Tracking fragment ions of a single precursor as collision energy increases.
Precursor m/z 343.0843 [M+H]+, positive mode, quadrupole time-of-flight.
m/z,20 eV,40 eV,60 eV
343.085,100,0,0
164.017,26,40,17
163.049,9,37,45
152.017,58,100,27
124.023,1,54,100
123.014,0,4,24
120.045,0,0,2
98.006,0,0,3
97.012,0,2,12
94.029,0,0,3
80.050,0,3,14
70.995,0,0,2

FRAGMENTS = 164.017 C8H6NOS+, 163.049 C6H6F3N2+, 152.017 C7H6NOS+
FORMULA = C14H13F3N4OS
SMILES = Cn1cc(CNCc2cnc(-c3ccco3)s2)c(C(F)(F)F)n1
NAME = {[2-(furan-2-yl)-1,3-thiazol-5-yl]methyl}({[1-methyl-3-(trifluoromethyl)-1H-pyrazol-4-yl]methyl})amine
